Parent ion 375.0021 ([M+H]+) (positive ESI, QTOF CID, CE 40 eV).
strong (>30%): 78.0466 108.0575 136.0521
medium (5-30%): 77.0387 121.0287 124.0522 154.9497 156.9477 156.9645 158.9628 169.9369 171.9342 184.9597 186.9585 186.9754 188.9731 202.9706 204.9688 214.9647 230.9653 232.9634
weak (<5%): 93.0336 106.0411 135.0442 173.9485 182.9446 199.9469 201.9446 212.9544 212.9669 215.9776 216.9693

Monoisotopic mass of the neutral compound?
373.9936
Proposed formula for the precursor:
C13H16BrN2O4S+
Determine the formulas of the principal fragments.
184.9597 C7H6BrO+; 136.0521 C8H8O2+; 108.0575 C7H8O+
Give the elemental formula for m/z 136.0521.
C8H8O2+
Neutral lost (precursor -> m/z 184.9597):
C6H10N2O3S
Which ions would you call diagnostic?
77.0387 = phenyl
Anyone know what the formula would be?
C13H15BrN2O4S
From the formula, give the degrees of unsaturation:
7
Detected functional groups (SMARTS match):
methoxy, benzene ring, imidazole, aryl bromide
Tentative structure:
CCc1nccn1S(=O)(=O)c1cc(OC)c(Br)cc1OC
